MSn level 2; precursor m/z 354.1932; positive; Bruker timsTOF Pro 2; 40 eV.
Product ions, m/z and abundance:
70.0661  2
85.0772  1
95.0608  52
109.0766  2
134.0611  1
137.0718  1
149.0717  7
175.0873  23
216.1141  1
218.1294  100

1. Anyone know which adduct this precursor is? [M+H]+
2. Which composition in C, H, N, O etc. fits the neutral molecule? C19H23N5O2
3. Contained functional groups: amide; aniline nitrogen; benzene ring; piperazine; pyrazole
4. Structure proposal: Cc1ccc2oc(N3CCN(C(=O)CCc4cnn(C)c4)CC3)nc2c1
